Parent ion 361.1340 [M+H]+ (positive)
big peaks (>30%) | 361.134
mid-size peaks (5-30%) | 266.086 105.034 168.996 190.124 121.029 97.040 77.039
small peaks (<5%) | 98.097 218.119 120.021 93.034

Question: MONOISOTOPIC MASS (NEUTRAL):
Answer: 360.1256
Question: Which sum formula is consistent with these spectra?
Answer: C17H20N4O3S
Question: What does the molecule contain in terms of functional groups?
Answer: amide; sulfonamide; benzene ring; pyrimidine
Question: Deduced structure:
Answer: O=C(Nc1ccncn1)c1cccc(S(=O)(=O)N2CCCCCC2)c1
Question: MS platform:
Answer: Bruker timsTOF Pro 2
Question: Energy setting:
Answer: 20/40/60 eV combined
Question: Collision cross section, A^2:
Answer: 197.1
